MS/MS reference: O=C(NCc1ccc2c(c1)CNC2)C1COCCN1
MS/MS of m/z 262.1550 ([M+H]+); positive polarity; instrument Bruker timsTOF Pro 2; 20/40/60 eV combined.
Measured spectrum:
{"peaks": [[77.0381,2,"C6H5+"],[86.0601,55,"C4H8NO+"],[90.0467,4,"C7H6+"],[91.0544,4,"C7H7+"],[93.0572,3],[103.0542,3,"C8H7+"],[105.0700,9,"C8H9+"],[115.0554,3,"C9H7+"],[117.0577,53,"C8H7N+"],[120.0811,3,"C8H10N+"],[130.0650,9,"C9H8N+"],[131.0732,11,"C9H9N+"],[132.0812,100,"C9H10N+"],[147.0914,3,"C9H11N2+"],[149.1080,43,"C9H13N2+"],[262.1554,19,"C14H20N3O2+"]]}
